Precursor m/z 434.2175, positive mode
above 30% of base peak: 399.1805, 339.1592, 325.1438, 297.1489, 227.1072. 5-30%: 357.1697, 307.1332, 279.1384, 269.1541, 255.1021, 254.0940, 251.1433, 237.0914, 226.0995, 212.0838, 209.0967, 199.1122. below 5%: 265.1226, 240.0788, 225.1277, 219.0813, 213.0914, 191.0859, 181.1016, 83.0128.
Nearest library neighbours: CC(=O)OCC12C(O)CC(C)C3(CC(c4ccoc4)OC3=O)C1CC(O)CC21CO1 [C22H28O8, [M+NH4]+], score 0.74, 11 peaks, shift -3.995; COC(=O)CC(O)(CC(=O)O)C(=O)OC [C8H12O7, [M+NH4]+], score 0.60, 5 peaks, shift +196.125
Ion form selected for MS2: [M+NH4]+
What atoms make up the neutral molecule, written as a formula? C23H28O7
Major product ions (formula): 339.1592 C21H23O4+; 297.1489 C19H21O3+; 227.1072 C15H15O2+
Structural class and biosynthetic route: Terpenoids > Diterpenoids
Identify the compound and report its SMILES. COC(=O)C1(C)C(=O)C=CC2(C)c3c(O)cc(C(C)C)cc3C(O)C(OC(C)=O)C12
Organisms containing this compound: Leonurus sibiricus, Chaiturus marrubiastrum
MS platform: Orbitrap ID-X
Collision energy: stepped or merged NCE 15/20/60
